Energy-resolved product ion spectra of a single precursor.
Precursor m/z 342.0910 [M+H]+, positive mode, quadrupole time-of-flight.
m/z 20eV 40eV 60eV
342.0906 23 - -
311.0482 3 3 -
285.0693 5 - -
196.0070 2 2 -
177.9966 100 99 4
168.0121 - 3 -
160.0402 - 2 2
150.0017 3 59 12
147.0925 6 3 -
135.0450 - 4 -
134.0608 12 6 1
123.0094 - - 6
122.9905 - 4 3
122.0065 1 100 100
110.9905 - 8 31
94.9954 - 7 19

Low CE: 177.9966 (C8H4NO2S+) most intense. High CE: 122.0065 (C6H4NS+) most intense.
What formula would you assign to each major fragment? 177.9966 C8H4NO2S+, 150.0017 C7H4NOS+, 134.0608 C8H8NO+, 122.0065 C6H4NS+
Predicted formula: C17H15N3O3S
Report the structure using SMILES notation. CNC(=O)c1ccc(NC(=O)c2ncoc2-c2cccs2)c(C)c1
